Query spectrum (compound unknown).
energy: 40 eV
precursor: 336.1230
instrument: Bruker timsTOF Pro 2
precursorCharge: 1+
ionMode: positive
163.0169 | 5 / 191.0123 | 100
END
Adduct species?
[M+H]+
What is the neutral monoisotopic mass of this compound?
335.1145
Parent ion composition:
C15H18F4NO3+
Assign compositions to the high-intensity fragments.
163.0169 C7H3F4+
Looking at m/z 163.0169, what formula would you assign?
C7H3F4+
Lost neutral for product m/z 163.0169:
C8H15NO3
Assigned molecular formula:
C15H17F4NO3
Unsaturation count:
6
Structural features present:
amide, alcohol, methoxy, benzene ring, piperidine, trifluoromethyl, aryl fluoride
Putative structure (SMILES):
COCC1(O)CCN(C(=O)c2cc(C(F)(F)F)ccc2F)CC1
Compound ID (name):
1-[2-fluoro-5-(trifluoromethyl)benzoyl]-4-(methoxymethyl)piperidin-4-ol
